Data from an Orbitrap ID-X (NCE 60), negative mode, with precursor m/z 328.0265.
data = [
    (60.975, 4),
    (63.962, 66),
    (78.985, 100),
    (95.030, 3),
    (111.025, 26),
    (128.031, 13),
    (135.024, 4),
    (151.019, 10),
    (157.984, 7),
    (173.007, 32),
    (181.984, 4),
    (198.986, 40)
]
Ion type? [M-H]-
Candidate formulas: C14H10F3NO3S (+1.3 ppm), C11H11F4NO4S (-2.2 ppm), C10H9F2N7S2 (+2.7 ppm), C7H14ClF2NO9 (+3.8 ppm), C9H11ClF3N5OS (+3.9 ppm); 45 CHNOPSFCl formulas within 5 ppm
Which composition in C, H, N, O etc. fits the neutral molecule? C14H10F3NO3S
Neutral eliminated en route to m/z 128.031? C8H5FO3S
Anyone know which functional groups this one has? amide; sulfone; benzene ring; aryl fluoride
Proposed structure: O=C(CS(=O)(=O)c1ccc(F)cc1)Nc1ccc(F)cc1F
